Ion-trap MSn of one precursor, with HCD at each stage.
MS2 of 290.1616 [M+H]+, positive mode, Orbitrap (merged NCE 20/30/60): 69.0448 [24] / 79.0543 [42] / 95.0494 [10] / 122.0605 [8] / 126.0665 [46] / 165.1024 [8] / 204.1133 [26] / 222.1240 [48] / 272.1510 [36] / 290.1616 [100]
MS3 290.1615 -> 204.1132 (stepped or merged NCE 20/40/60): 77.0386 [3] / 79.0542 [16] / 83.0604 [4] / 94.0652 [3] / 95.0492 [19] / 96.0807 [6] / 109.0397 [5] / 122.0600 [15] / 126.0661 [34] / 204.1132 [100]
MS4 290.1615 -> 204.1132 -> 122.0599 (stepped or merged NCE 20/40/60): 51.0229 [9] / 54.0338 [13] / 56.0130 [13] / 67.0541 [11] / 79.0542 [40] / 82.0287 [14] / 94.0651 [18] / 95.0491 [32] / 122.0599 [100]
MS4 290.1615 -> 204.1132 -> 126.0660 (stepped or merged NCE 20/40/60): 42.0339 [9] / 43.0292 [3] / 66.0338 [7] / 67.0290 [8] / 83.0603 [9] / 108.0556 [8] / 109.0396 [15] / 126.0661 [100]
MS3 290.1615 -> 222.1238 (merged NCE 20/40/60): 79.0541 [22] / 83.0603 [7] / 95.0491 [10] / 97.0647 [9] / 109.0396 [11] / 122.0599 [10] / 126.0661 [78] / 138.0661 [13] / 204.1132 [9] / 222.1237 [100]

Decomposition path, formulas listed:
C14H20N5O2+ -(C3H6N2O)-> C11H14N3O+ -(C4H6N2)-> C7H8NO+
C14H20N5O2+ -(C3H6N2O)-> C11H14N3O+ -(C6H6)-> C5H8N3O+
C14H20N5O2+ -(C3H4N2)-> C11H16N3O2+
Formula	C14H19N5O2
Smiles	Cc1cc(=O)[nH]c(NC2CC(Cn3cccn3)CC2O)n1
